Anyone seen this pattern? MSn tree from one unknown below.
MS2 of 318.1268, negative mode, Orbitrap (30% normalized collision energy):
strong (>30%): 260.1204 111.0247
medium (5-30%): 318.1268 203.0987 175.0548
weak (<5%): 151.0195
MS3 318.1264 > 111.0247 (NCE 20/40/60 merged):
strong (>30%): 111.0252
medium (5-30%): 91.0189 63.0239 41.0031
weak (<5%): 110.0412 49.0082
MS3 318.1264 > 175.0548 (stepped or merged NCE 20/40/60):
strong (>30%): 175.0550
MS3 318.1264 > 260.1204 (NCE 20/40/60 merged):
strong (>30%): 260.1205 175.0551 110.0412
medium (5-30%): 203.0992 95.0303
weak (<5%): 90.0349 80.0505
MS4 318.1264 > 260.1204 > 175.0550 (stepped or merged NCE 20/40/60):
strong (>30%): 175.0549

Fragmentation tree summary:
C16H17FN3O3- -(C10H13N3O2)-> C6H4FO-
C16H17FN3O3- -(C2H2O2)-> C14H15FN3O-
Which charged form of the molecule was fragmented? [M-H]-
So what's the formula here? C16H18FN3O3
Best-matching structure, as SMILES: O=C(COc1ccc(F)cc1)Nc1cnn(C2CCOCC2)c1
